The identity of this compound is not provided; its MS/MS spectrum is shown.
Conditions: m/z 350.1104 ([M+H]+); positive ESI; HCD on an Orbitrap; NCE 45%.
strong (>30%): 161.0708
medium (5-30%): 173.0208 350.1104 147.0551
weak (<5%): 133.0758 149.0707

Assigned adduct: [M+H]+. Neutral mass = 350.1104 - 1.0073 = 349.1031 Da.
Mass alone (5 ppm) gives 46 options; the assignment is C17H14F3N3O2, error -2.0 ppm, RDBE 11.
Major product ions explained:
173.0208 C8H4F3O+, loss of C9H11N3O
161.0708 C9H9N2O+, loss of C8H6F3NO
147.0551 C8H7N2O+, loss of C9H8F3NO
133.0758 C8H9N2+, loss of C9H6F3NO2
Fragment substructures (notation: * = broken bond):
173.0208 *C(=O)c1ccccc1C(F)(F)F
161.0708 *Cc1ccc(-c2ccnn2C)o1
147.0551 *c1ccc(-c2ccnn2C)o1
The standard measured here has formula C17H14F3N3O2 and structure Cn1nccc1-c1ccc(CNC(=O)c2ccccc2C(F)(F)F)o1.
